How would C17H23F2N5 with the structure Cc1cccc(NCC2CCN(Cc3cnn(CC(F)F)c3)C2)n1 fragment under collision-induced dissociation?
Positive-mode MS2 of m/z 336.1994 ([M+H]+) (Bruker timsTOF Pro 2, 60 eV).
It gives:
| 81.045 | 4 |
| 92.031 | 5 |
| 92.051 | 2 |
| 93.046 | 10 |
| 94.053 | 18 |
| 98.041 | 4 |
| 105.045 | 5 |
| 106.066 | 2 |
| 125.052 | 6 |
| 145.058 | 100 |
